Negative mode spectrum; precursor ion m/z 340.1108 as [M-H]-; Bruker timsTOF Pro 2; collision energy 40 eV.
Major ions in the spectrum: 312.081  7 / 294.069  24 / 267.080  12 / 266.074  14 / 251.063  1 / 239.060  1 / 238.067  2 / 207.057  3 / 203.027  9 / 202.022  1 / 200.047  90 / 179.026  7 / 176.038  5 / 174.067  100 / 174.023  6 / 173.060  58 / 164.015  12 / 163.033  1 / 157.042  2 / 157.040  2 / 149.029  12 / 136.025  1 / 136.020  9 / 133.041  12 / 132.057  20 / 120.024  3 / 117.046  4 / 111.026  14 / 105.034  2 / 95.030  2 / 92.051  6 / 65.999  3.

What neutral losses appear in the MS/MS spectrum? C2H4 (ethylene) to 312.081, C2H6O (ethanol) to 294.069, C3H6O2 (C3H6O2 (methyl acetate or propionic acid)) to 266.074
Elemental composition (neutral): C18H16FN3O3
Structure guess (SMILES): CCOc1c(F)cccc1-c1nc(CC(=O)Nc2ccccc2)no1
